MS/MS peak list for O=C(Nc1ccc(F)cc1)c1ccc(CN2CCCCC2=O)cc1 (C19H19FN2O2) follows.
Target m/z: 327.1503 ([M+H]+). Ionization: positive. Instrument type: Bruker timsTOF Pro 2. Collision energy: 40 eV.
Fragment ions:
228.082	14	C14H11FNO+
216.102	10	C13H14NO2+
200.088	20	C13H11FN+
188.107	2	C12H14NO+
185.073	4
118.042	100
90.047	23	C7H6+
89.039	5	C7H5+
84.081	5	C5H10N+
